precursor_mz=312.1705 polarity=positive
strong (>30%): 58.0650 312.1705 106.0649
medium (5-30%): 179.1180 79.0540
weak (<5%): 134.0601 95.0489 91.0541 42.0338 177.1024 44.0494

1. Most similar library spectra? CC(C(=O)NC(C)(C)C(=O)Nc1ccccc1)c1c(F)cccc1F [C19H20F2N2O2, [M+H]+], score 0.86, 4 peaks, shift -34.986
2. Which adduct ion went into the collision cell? [M]+
3. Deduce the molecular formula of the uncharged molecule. C18H22N3O2+
4. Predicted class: Organic acids and derivatives > Carboxylic acids and derivatives > Amino acids, peptides, and analogues
5. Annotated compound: Carcainium
6. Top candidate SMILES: c1ccccc1NC(=O)C[N+](C)(C)CC(=O)Nc1ccccc1
7. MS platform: Orbitrap ID-X
8. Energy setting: stepped or merged NCE 20/45/60
